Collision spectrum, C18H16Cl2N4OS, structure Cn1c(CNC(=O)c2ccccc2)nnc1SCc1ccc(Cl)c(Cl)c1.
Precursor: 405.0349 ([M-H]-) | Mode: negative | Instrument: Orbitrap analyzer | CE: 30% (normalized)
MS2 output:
55.0296 [7]; 141.0232 [41]; 159.0555 [30]; 215.0928 [100] "C11H11N4O-"; 245.0492 [7]; 246.0568 [44]; 283.9818 [10] "C11H8Cl2N3S-"; 405.0322 [7]
